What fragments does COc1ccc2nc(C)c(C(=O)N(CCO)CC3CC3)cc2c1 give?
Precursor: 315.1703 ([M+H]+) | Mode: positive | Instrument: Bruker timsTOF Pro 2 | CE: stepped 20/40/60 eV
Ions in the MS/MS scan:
(115.0547,4) / (129.0578,11) / (131.0734,6) / (141.0579,2) / (145.0654,3) / (157.0530,9) / (158.0601,5) / (159.0684,5) / (172.0765,44) / (174.0919,3) / (200.0716,16) / (202.0869,22) / (315.1721,100)
